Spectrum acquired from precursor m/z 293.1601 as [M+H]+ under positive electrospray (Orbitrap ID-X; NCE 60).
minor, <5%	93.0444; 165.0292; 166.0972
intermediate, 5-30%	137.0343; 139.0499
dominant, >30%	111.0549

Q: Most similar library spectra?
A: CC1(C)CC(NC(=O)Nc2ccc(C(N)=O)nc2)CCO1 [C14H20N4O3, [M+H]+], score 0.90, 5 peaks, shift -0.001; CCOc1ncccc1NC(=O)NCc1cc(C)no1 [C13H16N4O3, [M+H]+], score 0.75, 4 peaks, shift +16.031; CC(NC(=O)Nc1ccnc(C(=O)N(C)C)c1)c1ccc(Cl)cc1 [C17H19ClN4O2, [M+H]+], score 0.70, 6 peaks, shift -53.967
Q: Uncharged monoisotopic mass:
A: 292.1535
Q: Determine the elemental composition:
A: C14H20N4O3
Q: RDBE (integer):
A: 7
Q: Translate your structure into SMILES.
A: CN(C)C(=O)c1cc(NC(=O)NC2(C)CCOC2)ccn1
